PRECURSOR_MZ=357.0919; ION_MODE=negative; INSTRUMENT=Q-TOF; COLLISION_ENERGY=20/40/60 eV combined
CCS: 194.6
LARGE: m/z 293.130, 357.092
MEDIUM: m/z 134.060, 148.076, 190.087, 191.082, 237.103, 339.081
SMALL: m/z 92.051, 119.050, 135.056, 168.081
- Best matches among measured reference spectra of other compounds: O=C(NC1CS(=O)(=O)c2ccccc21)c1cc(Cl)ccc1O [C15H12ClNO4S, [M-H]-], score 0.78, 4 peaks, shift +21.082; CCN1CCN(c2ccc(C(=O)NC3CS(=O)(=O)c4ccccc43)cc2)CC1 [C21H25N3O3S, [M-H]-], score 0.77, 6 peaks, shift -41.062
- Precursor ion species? [M-H]-
- Molecule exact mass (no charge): 358.0987
- What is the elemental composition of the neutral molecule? C18H18N2O4S
- Can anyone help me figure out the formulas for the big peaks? 293.130 C18H17N2O2-, 191.082 C10H11N2O2-, 134.060 C8H8NO-
- Tentative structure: CCC(=O)Nc1cccc(C(=O)NC2CS(=O)(=O)c3ccccc32)c1
